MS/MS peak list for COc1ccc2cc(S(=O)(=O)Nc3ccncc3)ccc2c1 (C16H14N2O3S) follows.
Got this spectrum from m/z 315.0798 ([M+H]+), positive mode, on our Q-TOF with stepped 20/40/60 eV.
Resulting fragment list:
67.042:45 93.045:59 94.053:104 102.047:28 114.047:174 127.055:89 128.062:91 130.042:40 142.042:413 145.065:145 157.007:104 157.065:754 173.060:184 221.027:31 315.080:999
Collision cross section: 178.6
